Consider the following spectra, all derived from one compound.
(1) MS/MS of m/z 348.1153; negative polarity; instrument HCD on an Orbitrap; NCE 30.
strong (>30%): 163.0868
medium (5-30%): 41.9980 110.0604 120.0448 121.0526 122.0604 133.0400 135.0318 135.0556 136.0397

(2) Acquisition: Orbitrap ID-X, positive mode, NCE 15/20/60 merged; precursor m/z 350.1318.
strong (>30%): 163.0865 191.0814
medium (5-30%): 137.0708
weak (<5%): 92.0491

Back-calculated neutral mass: 349.1226 from 348.1153 as [M-H]-; 349.1245 from 350.1318 as [M+H]+.
Formula: C17H17F2N3O3
Fragments: from the [M-H]- precursor, 163.0868 C9H11N2O-; 135.0556 C7H7N2O-; 120.0448 C7H6NO-; 110.0604 C6H8NO-; 41.9980 CNO-
Smiles: CC(C(=O)Nc1cccc(OC(F)F)c1)n1nc2c(cc1=O)CCC2
